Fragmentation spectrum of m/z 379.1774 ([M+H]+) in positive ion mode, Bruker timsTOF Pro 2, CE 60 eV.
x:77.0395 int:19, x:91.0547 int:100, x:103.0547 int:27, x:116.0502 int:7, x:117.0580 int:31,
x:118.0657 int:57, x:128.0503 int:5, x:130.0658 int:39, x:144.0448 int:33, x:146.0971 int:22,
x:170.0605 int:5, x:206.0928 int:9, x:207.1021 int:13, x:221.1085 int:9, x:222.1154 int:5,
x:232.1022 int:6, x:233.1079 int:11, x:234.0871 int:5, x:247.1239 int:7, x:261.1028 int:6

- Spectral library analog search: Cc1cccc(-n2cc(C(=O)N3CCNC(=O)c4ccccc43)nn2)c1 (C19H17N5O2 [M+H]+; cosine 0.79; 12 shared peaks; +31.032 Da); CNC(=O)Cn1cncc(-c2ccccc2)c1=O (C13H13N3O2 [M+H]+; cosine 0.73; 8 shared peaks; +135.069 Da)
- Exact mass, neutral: 378.1692
- Composition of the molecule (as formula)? C21H22N4O3
- Parent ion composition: C21H23N4O3+
- List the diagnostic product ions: 77.0395 = phenyl
- Groups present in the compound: ester, amide, methoxy, benzene ring
- Any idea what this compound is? methyl 2-{1-[1-(3-methylphenyl)-1H-1,2,3-triazol-4-yl]-N-phenylformamido}butanoate
- Tentative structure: CCC(C(=O)OC)N(C(=O)c1cn(-c2cccc(C)c2)nn1)c1ccccc1
